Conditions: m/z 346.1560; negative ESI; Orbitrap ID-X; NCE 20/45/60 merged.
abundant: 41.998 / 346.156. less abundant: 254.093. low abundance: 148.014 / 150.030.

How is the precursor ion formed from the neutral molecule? [M-H]-. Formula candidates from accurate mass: C21H21N3O2 (-0.3 ppm), C14H26F4NO2P (-1.3 ppm), C15H26ClF4NO (-1.8 ppm); 23 CHNOPSFCl formulas within 5 ppm. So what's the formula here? C21H21N3O2. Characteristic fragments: 41.998 = cyanate. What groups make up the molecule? lactam; urea; benzene ring. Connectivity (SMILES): Cc1ccccc1C1NC(=O)NC2=C1C(=O)N(CCc1ccccc1)C2.
